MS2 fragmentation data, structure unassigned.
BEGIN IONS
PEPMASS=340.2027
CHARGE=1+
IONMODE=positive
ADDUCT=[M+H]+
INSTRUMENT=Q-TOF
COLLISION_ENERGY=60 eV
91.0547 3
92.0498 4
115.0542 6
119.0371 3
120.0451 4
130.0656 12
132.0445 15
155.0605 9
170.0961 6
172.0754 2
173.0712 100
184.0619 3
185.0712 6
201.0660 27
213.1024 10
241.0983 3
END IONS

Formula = C20H25N3O2
Rdbe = 10
Smiles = CCC1(CNC(=O)CCc2nc3ccccc3c(=O)n2C2CC2)CC1
Name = 3-(3-cyclopropyl-4-oxo-3,4-dihydroquinazolin-2-yl)-N-[(1-ethylcyclopropyl)methyl]propanamide
